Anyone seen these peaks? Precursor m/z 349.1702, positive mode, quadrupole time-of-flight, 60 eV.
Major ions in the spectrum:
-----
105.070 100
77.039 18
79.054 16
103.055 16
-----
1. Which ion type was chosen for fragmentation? [M+H]+
2. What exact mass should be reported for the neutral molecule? 348.1620
3. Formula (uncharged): C17H24N4O2S
4. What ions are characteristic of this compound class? 77.039 = phenyl
5. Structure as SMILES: Cc1ccc(CN2CCCN(S(=O)(=O)c3cnn(C)c3)CC2)cc1
